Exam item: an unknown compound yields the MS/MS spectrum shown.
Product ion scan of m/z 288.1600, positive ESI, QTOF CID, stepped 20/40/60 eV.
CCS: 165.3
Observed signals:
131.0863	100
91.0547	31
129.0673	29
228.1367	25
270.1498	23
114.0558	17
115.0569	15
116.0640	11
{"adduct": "[M+H]+", "formula": "C17H21NO3", "smiles": "Cc1cccc(C2(C(=O)N3CCCC3CC(=O)O)CC2)c1"}
